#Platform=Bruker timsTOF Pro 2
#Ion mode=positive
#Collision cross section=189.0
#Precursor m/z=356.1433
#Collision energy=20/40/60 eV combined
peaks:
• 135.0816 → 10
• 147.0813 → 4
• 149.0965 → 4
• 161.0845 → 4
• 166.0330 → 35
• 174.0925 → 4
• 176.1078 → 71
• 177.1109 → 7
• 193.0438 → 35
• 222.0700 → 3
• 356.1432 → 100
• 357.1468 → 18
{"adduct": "[M+H]+", "formula": "C19H21N3O2S", "smiles": "COc1ccc2c(c1)CN(Cc1nc3sc(C)c(C)c3c(=O)[nH]1)CC2"}
